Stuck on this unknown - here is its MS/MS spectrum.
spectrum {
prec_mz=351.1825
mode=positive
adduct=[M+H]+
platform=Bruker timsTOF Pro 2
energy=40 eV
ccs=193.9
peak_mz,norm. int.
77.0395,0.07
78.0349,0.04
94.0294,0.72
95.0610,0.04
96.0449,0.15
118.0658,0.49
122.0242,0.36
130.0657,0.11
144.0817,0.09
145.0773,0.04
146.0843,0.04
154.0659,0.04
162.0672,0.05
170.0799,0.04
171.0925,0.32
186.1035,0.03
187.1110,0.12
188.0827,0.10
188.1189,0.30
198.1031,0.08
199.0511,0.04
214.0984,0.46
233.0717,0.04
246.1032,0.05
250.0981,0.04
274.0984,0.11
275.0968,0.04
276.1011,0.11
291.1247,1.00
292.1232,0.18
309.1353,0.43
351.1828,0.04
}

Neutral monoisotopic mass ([M+H]+): 351.1825 - 1.0073 = 350.1752 Da
10 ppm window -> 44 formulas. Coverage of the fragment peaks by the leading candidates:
C18H27N2O3P -2.0 ppm, 96%
C20H22N4O2 +2.7 ppm, 97%
C13H19FN10O +7.1 ppm, 98%
Coverage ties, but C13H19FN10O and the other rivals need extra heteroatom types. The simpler C20H22N4O2 is right (+2.7 ppm; RDBE 12).
Diagnostic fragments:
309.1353 C17H17N4O2+, loss of propene (C3H6)
291.1247 C17H15N4O+, loss of C3H8O
214.0984 C12H12N3O+, loss of C8H11NO
171.0925 C11H11N2+, loss of C9H12N2O2
122.0242 C6H4NO2+, loss of C14H19N3
118.0658 C8H8N+, loss of C12H15N3O2
94.0294 C5H4NO+, loss of C15H19N3O
Pieces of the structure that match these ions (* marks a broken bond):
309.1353 *Oc1cccc(C(=O)Nc2c(C)nn(-c3ccccc3)c2C)n1
291.1247 *c1cccc(C(=O)Nc2c(C)nn(-c3ccccc3)c2C)n1
214.0984 *C(=O)Nc1c(C)nn(-c2ccccc2)c1C
171.0925 *c1c(C)nn(-c2ccccc2)c1C
In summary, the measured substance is Cc1nn(-c2ccccc2)c(C)c1NC(=O)c1cccc(OC(C)C)n1, of composition C20H22N4O2.
